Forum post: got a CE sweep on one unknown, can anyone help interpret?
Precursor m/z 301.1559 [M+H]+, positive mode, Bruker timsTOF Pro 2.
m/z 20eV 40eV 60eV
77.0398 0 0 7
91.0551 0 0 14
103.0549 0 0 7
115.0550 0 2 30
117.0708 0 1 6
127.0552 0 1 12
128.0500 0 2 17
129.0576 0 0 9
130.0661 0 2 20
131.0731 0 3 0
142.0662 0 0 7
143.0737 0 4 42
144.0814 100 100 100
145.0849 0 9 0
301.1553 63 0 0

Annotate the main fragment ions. 144.0814 C10H10N+, 143.0737 C10H9N+, 130.0661 C9H8N+, 128.0500 C9H6N+, 127.0552 C10H7+, 115.0550 C9H7+
What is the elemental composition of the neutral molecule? C17H20N2O3
Enter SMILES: c12ccccc1c(C)cn2CC(=O)N1CCC(C(=O)O)CC1
